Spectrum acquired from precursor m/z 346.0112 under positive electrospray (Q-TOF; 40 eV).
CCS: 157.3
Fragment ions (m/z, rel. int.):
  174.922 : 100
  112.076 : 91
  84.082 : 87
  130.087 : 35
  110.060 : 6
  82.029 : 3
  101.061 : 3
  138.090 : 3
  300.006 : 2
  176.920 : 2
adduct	[M+H]+
formula	C13H16BrNO3S
smiles	c1c(Br)csc1CCC(=O)N1CCCC(C(=O)O)C1
name	1-[3-(4-bromothiophen-2-yl)propanoyl]piperidine-3-carboxylic acid
